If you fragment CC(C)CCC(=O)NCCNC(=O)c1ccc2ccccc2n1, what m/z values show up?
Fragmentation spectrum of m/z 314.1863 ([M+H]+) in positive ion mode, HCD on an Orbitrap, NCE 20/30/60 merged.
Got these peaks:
43.0540 4
44.0493 19
71.0852 3
79.0538 2
81.0695 16
128.0491 4
142.1224 16
146.0597 32
155.0599 18
173.0710 4
174.0550 3
198.1024 100
199.0864 39
216.1131 25
296.1757 6
314.1862 54
